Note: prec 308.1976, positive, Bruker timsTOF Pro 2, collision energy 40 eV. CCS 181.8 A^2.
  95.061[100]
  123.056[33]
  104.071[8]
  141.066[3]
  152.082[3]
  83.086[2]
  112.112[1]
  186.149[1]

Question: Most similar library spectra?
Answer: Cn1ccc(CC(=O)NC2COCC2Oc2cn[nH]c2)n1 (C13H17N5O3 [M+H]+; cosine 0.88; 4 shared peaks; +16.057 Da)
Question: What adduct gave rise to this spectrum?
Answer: [M+H]+
Question: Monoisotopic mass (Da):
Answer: 307.1896
Question: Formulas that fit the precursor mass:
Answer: C16H25N3O3 (+2.4 ppm), C16H25F4N (-6.5 ppm), C9H22FN9O2 (+7.4 ppm), C13H29N3O3S (-8.6 ppm); 14 CHNOPSFCl formulas within 10 ppm
Question: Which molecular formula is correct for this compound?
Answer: C16H25N3O3
Question: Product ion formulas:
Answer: 123.056 C6H7N2O+, 104.071 C4H10NO2+, 95.061 C5H7N2+
Question: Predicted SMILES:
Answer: CCOC(=O)CN(C(=O)Cc1cnn(C)c1)C1CCCCC1
